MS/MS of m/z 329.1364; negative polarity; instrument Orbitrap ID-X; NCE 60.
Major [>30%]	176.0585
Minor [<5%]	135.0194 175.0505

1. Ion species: [M-H]-
2. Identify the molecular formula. C15H18N6O3
3. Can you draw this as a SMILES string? n1c(CNC(=O)Nc2cc3c(cc2OC)CCC(=O)N3)cnn1C
